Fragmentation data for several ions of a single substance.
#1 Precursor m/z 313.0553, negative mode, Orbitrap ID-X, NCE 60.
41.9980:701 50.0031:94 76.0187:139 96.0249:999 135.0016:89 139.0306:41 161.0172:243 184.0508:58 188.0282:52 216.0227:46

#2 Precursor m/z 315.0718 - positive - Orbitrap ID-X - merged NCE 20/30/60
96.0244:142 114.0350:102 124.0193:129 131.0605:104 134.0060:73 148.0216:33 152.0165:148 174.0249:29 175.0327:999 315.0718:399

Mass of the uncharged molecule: 314.0626 from 313.0553 as [M-H]-, 314.0645 from 315.0718 as [M+H]+.
FORMULA	C15H11FN4OS
FRAGMENTS	from the [M+H]+ precursor, 175.0327 C9H7N2S+; 124.0193 C6H3FNO+; 96.0244 C5H3FN+
SMILES	O=C(NCc1nccnc1-c1ccsc1)c1cncc(F)c1
